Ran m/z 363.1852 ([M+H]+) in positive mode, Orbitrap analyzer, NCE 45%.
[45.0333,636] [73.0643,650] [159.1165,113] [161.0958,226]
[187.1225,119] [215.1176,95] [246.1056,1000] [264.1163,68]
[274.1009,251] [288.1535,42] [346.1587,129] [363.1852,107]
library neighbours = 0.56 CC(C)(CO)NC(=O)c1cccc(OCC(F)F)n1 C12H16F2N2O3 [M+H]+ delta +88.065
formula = C18H26N4O2S
fragments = 346.1587 C18H24N3O2S+; 274.1009 C14H16N3OS+; 246.1056 C13H16N3S+; 73.0643 C4H9O+; 45.0333 C2H5O+
smiles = c1(-c2nnc(SCC(N)=O)n2CCCOC)ccc(C(C)(C)C)cc1
